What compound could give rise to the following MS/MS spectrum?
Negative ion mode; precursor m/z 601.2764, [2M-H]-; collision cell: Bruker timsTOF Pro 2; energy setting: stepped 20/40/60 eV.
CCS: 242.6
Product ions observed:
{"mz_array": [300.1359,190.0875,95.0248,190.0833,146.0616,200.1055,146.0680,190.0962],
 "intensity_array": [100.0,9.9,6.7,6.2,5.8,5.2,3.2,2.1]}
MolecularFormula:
C16H19N3O3
Elucidated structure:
c12cc(O)ccc1CCN(C(=O)CCCc1nc(C)no1)C2
What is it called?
1-(7-hydroxy-1,2,3,4-tetrahydroisoquinolin-2-yl)-4-(3-methyl-1,2,4-oxadiazol-5-yl)butan-1-one
